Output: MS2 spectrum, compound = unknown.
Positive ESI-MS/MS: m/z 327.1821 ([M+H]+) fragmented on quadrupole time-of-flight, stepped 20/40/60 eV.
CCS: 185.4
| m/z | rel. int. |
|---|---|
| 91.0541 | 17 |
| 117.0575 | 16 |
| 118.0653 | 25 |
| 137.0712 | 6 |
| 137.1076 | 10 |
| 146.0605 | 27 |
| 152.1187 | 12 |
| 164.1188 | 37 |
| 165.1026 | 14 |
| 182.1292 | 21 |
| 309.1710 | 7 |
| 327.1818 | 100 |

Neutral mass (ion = [M+H]+): 327.1821 - 1.0073 = 326.1748 Da.
Mass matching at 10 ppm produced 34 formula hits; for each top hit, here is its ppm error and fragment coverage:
C18H22N4O2 +1.7 ppm, 100%
C15H23FN4O3 -1.8 ppm, 96%
C13H23ClN8 +4.3 ppm, 85%
C11H19FN10O +6.4 ppm, 96%
C15H26N4O2S -8.7 ppm, 96%
Note: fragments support C18H22N4O2 best. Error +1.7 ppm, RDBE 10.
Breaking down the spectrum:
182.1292 C9H16N3O+, loss of C9H7NO
165.1026 C9H13N2O+, loss of C9H10N2O
164.1188 C9H14N3+, loss of C9H9NO2
146.0605 C9H8NO+, loss of C9H15N3O
118.0653 C8H8N+, loss of C10H15N3O2
117.0575 C8H7N+, loss of C10H16N3O2
91.0541 C7H7+, loss of C11H16N4O2
Substructure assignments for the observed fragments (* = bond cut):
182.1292 *NC1CCOC1c1nccn1CC
165.1026 *C1CCOC1c1nccn1CC
146.0605 *C(=O)C1CC1c1cccnc1
118.0653 *C1CC1c1cccnc1
Compound: C1COC(c2nccn2CC)C1NC(=O)C1CC1c1cccnc1; Formula: C18H22N4O2
